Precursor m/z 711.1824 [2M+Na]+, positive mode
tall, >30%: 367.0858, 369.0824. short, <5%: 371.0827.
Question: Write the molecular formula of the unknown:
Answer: C15H21ClN2O3S
Question: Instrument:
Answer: Bruker timsTOF Pro 2
Question: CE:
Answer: stepped 20/40/60 eV
Question: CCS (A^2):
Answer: 247.9
